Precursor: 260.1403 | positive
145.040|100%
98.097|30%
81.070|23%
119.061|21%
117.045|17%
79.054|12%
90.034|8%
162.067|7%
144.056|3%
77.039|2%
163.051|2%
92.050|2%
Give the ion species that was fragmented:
[M+H]+
Best-fit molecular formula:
C14H17N3O2
Formula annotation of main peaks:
145.040 C8H5N2O+, 98.097 C6H12N+, 81.070 C6H9+
Substructures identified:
amide, alcohol, benzene ring, imidazole
What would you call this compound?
N-(2-hydroxycyclohexyl)-1H-1,3-benzodiazole-2-carboxamide
SMILES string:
O=C(NC1CCCCC1O)c1nc2ccccc2[nH]1
MS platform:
Bruker timsTOF Pro 2
CE:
40 eV
CCS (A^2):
160.2
